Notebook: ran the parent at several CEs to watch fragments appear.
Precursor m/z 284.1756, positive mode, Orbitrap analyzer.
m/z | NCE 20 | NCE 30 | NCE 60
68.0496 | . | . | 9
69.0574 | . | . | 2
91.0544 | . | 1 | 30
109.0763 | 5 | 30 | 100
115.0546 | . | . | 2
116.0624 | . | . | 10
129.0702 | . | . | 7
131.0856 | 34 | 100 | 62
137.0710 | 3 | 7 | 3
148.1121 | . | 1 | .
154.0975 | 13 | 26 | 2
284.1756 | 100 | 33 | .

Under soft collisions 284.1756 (C17H22N3O+) leads; under hard collisions 109.0763 (C6H9N2+) leads.
1. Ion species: [M+H]+
2. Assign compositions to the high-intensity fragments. 154.0975 C7H12N3O+; 131.0856 C10H11+; 109.0763 C6H9N2+; 91.0544 C7H7+
3. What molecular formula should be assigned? C17H21N3O
4. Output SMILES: Cc1ccc2c(c1)CCC2NC(=O)Cc1c(C)n[nH]c1C
